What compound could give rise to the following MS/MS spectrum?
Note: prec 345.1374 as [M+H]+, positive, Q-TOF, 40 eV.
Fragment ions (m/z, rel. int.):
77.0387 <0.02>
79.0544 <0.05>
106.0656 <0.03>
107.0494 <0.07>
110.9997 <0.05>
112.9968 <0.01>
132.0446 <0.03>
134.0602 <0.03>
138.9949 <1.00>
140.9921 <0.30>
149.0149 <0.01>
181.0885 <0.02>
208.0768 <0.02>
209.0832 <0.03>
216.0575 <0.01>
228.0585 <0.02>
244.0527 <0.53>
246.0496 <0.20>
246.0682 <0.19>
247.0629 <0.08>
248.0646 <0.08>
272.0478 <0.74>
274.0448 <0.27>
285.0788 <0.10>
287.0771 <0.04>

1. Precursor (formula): C19H22ClN2O2+
2. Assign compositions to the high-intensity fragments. 272.0478 C15H11ClNO2+, 244.0527 C14H11ClNO+, 138.9949 C7H4ClO+
3. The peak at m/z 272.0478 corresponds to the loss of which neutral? C4H11N
4. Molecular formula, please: C19H21ClN2O2
5. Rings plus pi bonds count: 10
6. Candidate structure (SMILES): Cc1ccc(NC(=O)c2ccccc2Cl)cc1C(=O)N(C)C(C)C
